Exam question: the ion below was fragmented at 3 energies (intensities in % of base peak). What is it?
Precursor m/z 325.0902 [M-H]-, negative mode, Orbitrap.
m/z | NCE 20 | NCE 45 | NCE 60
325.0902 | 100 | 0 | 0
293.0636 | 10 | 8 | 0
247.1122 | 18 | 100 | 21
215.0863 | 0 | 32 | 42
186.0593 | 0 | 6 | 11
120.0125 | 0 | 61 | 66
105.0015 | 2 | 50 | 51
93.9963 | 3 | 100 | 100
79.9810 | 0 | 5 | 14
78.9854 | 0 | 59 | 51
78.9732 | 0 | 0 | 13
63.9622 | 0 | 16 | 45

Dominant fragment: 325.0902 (C11H21N2O5S2-) at low energy, 93.9963 (CH4NO2S-) at high energy.
Q: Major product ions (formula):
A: 293.0636 C10H17N2O4S2-, 247.1122 C10H19N2O3S-, 215.0863 C9H15N2O2S-, 186.0593 C8H12NO2S-, 120.0125 C3H6NO2S-, 105.0015 C3H5O2S-, 93.9963 CH4NO2S-, 79.9810 H2NO2S-
Q: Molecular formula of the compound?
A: C11H22N2O5S2
Q: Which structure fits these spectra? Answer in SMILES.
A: O=S(C)(=O)N1CCC(CNS(=O)(=O)C2CC2)(OC)CC1
